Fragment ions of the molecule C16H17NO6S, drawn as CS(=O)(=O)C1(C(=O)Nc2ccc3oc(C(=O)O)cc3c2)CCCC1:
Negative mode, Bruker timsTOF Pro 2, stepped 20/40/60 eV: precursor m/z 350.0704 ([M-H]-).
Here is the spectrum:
+++ (30-100%):
306.082 [C15H16NO4S-] 350.071 [C16H16NO6S-] 226.088 [C14H12NO2-] 158.025 [C9H4NO2-] 183.082
++ (5-30%):
78.986 [CH3O2S-] 147.049 [C6H11O2S-] 202.015 [C10H4NO4-] 270.078 [C15H12NO4-] 181.066
+ (0-5%):
132.025 [C5H8O2S-] 63.963 [O2S-]
Ion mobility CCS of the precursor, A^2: 182.5
